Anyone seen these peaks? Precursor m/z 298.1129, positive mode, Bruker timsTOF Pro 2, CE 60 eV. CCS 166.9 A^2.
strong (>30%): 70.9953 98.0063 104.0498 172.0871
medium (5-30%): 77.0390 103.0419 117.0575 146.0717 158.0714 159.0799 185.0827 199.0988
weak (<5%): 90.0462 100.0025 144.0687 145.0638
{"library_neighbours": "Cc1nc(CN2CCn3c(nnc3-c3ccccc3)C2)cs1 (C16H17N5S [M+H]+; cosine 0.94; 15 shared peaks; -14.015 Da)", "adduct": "[M+H]+", "formula": "C15H15N5S", "fragments": "199.0988 C11H11N4+; 172.0871 C10H10N3+; 98.0063 C4H4NS+", "diagnostic_ions": "77.0390 = phenyl", "smiles": "c1ccc(-c2nnc3n2CCN(Cc2cscn2)C3)cc1", "name": "4-({3-phenyl-5H,6H,7H,8H-[1,2,4]triazolo[4,3-a]pyrazin-7-yl}methyl)-1,3-thiazole"}
